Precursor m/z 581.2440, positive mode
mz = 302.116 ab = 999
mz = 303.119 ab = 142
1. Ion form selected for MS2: [2M+Na]+
2. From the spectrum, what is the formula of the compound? C15H18FNO3
3. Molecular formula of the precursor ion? C30H36F2N2NaO6+
4. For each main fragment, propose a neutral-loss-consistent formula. 302.116 C15H18FNNaO3+
5. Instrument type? Bruker timsTOF Pro 2
6. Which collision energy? 40 eV
7. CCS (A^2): 243.9
